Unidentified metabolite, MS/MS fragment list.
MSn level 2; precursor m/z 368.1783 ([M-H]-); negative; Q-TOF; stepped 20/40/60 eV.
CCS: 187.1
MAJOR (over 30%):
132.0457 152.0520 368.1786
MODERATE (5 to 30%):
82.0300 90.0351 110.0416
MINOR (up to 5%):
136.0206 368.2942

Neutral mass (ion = [M-H]-): 368.1783 + 1.0073 = 369.1856 Da.
51 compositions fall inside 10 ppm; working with C21H24FN3O2 (+0.9 ppm; RDBE 11).
Assign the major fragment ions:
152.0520 C8H7FNO-, loss of C13H16N2O
136.0206 C7H3FNO-, loss of C14H20N2O
132.0457 C8H6NO-, loss of C13H17FN2O
110.0416 C6H5FN-, loss of C15H18N2O2
90.0351 C6H4N-, loss of C15H19FN2O2
Substructure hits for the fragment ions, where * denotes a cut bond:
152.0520 *c1cc(NC(C)=O)ccc1F
132.0457 *c1ccc(NC(C)=O)cc1*
110.0416 *Nc1ccc(F)c(*)c1
90.0351 *Nc1ccccc1*
Spectrum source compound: CC(=O)Nc1ccc(F)c(C(=O)Nc2ccccc2N2CCCCCC2)c1, C21H24FN3O2.
